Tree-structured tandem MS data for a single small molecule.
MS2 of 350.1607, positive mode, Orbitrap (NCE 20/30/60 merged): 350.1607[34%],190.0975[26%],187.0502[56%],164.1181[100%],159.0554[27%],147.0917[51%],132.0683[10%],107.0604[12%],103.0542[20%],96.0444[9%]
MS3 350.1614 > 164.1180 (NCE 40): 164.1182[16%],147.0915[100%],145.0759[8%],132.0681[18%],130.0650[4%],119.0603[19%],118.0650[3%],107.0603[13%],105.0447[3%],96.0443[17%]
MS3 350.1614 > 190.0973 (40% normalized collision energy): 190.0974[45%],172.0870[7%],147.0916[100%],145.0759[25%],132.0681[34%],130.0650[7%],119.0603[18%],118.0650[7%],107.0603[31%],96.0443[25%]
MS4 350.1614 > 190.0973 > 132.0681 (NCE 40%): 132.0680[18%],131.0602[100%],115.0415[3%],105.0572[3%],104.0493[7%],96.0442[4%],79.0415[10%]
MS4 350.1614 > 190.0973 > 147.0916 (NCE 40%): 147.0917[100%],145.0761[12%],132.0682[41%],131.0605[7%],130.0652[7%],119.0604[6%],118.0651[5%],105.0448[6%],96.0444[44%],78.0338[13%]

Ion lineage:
C19H20N5O2+ -(C10H6N2O2)-> C9H14N3+
C19H20N5O2+ -(C9H8N2O)-> C10H12N3O+ -(C2H4NO)-> C8H8N2+
C19H20N5O2+ -(C9H8N2O)-> C10H12N3O+ -(CHNO)-> C9H11N2+
Adduct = [M+H]+
Formula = C19H19N5O2
Smiles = O=C(Cc1n[nH]c(=O)c2ccccc12)NC1CCN(c2ccccn2)C1
